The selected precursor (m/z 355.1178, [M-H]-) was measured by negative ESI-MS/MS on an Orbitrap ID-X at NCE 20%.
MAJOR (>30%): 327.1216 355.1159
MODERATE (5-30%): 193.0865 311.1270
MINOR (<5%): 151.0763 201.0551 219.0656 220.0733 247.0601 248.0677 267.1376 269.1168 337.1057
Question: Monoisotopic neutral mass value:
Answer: 356.1260
Question: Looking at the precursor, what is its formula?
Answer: C20H19O6-
Question: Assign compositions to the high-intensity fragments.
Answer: 337.1057 C20H17O5-; 327.1216 C19H19O5-; 311.1270 C19H19O4-; 193.0865 C11H13O3-
Question: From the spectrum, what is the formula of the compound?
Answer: C20H20O6
Question: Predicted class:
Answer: Phenylpropanoids and polyketides > Flavonoids > Flavans
Question: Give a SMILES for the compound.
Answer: CC(C)=CCc1c(O)cc(O)c2c1OC(c1ccc(O)cc1)C(O)C2=O
Question: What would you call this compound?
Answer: (2S,3S)-3,5,7-Trihydroxy-2-(4-hydroxyphenyl)-8-(3-methylbut-2-enyl)-2,3-dihydrochromen-4-one
